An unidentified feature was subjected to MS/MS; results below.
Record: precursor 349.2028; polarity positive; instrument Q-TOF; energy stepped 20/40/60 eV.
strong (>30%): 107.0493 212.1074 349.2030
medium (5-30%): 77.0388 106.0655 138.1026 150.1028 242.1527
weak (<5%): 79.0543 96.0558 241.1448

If [M+H]+ is correct, the neutral compound is 349.2028 - 1.0073 = 348.1955 Da.
Formula: C21H24N4O, +1.5 ppm, RDBE 12 (one of 35 candidates at 10 ppm).
Can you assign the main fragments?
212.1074 C14H14NO+, loss of C7H11N3
150.1028 C8H12N3+, loss of C13H13NO
138.1026 C7H12N3+, loss of C14H13NO
107.0493 C7H7O+, loss of C14H18N4
106.0655 C7H8N+, loss of C14H17N3O
96.0558 C4H6N3+, loss of C17H19NO
79.0543 C6H7+, loss of C15H18N4O
77.0388 C6H5+, loss of C15H20N4O; phenyl
Pretty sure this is 3-({[4-({5H,6H,7H,8H,9H-[1,2,4]triazolo[4,3-a]azepin-3-yl}methyl)phenyl]amino}methyl)phenol, C21H24N4O, SMILES Oc1cccc(CNc2ccc(Cc3nnc4n3CCCCC4)cc2)c1.
